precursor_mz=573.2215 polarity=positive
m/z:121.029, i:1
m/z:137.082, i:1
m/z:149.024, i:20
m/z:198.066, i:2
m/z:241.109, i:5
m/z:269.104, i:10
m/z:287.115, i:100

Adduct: [2M+H]+
Formula: C14H14N4O3
Precursor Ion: C28H29N8O6+
Fragments: 287.115 C14H15N4O3+, 269.104 C14H13N4O2+, 149.024 C8H5O3+
Groups: carboxylic acid, amide, benzene ring
Smiles: Cc1nnc2n1CCN(C(=O)c1cccc(C(=O)O)c1)C2
Instrument: Bruker timsTOF Pro 2
Collision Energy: 20/40/60 eV combined
Ccs: 213.5
